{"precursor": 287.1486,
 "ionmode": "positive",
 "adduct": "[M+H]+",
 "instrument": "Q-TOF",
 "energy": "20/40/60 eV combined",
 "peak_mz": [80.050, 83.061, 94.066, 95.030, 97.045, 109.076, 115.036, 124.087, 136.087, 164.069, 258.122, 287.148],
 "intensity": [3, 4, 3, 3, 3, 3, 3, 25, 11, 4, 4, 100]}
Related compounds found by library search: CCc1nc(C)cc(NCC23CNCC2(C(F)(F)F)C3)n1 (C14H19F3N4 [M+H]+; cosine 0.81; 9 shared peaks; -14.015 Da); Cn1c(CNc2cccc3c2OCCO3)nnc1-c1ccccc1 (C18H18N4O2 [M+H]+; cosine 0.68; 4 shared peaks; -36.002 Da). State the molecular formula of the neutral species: C13H17F3N4. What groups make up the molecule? secondary amine, piperidine, pyrrolidine, pyrimidine, trifluoromethyl. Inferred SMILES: Cc1cc(NCC23CNCC2(C(F)(F)F)C3)nc(C)n1. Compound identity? rac-2,6-dimethyl-N-{[(1R,5S)-5-(trifluoromethyl)-3-azabicyclo[3.1.0]hexan-1-yl]methyl}pyrimidin-4-amine.
